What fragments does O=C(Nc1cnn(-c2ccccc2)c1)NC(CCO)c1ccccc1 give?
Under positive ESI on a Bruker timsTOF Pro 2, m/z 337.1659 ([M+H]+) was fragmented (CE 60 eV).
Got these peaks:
mz,intensity
77.039,478
79.054,156
89.039,101
91.055,651
102.034,170
103.056,96
104.050,437
105.070,417
106.066,335
116.050,559
117.057,202
131.061,999
132.044,93
133.076,88
141.045,124
143.061,444
158.072,214
159.054,103
168.056,189
186.066,393
CCS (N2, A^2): 189.2
